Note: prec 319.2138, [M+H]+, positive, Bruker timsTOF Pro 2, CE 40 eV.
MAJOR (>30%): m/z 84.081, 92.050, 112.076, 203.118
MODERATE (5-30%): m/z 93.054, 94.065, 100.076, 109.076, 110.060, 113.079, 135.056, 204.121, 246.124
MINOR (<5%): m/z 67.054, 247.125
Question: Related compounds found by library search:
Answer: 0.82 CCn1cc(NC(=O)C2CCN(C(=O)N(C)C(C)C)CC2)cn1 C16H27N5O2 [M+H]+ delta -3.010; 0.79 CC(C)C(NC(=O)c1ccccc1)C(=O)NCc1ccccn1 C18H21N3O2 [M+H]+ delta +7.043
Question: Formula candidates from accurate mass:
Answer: C17H26N4O2 (+3.0 ppm), C17H34OS2 (+4.4 ppm), C12H27ClN8 (+5.7 ppm), C16H30O6 (+7.2 ppm), C12H24F2N8 (-8.4 ppm); 14 CHNOPSFCl formulas within 10 ppm
Question: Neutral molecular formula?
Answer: C17H26N4O2
Question: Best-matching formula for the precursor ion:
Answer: C17H27N4O2+
Question: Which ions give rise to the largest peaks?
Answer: 246.124 C13H16N3O2+; 203.118 C12H15N2O+; 135.056 C7H7N2O+; 112.076 C6H10NO+; 109.076 C6H9N2+; 100.076 C5H10NO+; 92.050 C6H6N+; 84.081 C5H10N+
Question: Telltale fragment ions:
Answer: 84.081 = tetrahydropyridinium (piperidine type)
Question: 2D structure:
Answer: CC(C)N(C)C(=O)N1CCC(C(=O)NCc2cccnc2)CC1
Question: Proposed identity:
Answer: N1-methyl-N1-(propan-2-yl)-N4-[(pyridin-3-yl)methyl]piperidine-1,4-dicarboxamide
